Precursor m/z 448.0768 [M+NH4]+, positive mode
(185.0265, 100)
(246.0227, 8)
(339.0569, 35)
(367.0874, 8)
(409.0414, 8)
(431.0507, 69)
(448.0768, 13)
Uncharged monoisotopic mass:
430.0424
Write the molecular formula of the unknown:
C17H19ClN2O5S2
Propose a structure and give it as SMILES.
COc1ccc(S(=O)(=O)Nc2ccc(Cl)c(N3CCCS3(=O)=O)c2)cc1C
Which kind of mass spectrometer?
Orbitrap ID-X
Energy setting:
NCE 15
